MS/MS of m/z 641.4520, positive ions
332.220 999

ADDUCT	[2M+Na]+
FORMULA	C18H31NO3
FRAGMENTS	332.220 C18H31NNaO3+
INSTRUMENT	Bruker timsTOF Pro 2
COLLISION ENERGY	40 eV
CCS	268.2
